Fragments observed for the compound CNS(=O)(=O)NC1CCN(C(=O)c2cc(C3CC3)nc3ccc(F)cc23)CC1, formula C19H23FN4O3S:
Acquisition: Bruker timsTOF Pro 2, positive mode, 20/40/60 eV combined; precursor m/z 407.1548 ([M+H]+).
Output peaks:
160.0564;3
185.0643;4
186.0719;9
187.0794;21
188.0873;20
201.0952;16
212.0869;3
213.0840;6
214.0668;3
214.1025;19
216.0877;2
241.1138;3
243.0935;4
257.1093;7
268.1249;28
284.1234;3
296.1564;24
314.1672;9
376.1133;23
407.1561;100
Collision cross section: 191.5
